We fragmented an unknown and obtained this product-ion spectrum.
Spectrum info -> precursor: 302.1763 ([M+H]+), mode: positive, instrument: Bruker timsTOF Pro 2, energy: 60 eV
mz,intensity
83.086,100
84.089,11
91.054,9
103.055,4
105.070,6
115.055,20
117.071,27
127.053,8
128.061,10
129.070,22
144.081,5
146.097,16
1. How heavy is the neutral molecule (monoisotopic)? 301.1678
2. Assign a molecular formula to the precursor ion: C18H24NO3+
3. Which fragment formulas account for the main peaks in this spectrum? 129.070 C10H9+, 117.071 C9H9+, 83.086 C6H11+
4. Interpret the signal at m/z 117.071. C9H9+
5. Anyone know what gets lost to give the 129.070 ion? C8H15NO3
6. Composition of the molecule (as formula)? C18H23NO3
7. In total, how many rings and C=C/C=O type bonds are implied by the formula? 8
8. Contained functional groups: carboxylic acid, amide, benzene ring, pyrrolidine
9. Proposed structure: CC1(C(=O)N2CCC(C(=O)O)(c3ccccc3)C2)CCCC1
